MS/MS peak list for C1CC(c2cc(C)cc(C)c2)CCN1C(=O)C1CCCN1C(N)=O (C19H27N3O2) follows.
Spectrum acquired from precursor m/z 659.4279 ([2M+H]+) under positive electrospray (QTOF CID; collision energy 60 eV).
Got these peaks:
>30%	190.1595 313.1918
5-30%	70.0660 113.0716 173.1330 216.1388 287.2125
<5%	84.0813 141.0665 145.1018
